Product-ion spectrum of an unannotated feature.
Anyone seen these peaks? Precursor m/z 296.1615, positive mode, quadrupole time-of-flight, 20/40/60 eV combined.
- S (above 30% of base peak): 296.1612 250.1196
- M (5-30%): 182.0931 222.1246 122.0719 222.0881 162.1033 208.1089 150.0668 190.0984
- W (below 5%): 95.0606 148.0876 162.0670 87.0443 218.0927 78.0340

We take [M+H]+, so the intact neutral weighs 296.1615 - 1.0073 = 295.1542 Da.
Of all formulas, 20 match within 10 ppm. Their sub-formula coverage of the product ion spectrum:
C11H22FN3O5 -0.4 ppm, 95%
C12H26NO5P -2.2 ppm, 99%
C13H26ClNO4 -2.8 ppm, 95%
C14H21N3O4 +3.4 ppm, 99%
C12H18FN7O -5.0 ppm, 100%
Result: C14H21N3O4 (+3.4 ppm, RDBE 6). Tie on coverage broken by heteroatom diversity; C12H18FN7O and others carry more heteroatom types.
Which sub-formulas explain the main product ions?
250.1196 C12H16N3O3+, loss of ethanol (C2H6O)
222.1246 C11H16N3O2+, loss of C3H6O2 (methyl acetate or propionic acid)
222.0881 C10H12N3O3+, loss of C4H10O
182.0931 C8H12N3O2+, loss of C6H10O2
122.0719 C6H8N3+, loss of C8H14O4
In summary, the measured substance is O=C(OC)C1CCc2nnc(C3(OCC)CCOC3)n2C1, of composition C14H21N3O4.
